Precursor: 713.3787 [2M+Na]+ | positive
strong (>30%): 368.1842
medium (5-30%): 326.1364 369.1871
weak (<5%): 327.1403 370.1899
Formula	C20H27NO4
Fragments	368.1842 C20H27NNaO4+, 326.1364 C17H21NNaO4+
Groups	ester; amide; benzene ring; furan
Smiles	Cc1cc2occ(CC(=O)NCCC(=O)OC(C)C)c2cc1C(C)C
Instrument	Bruker timsTOF Pro 2
Collision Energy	stepped 20/40/60 eV
Ccs	272.1
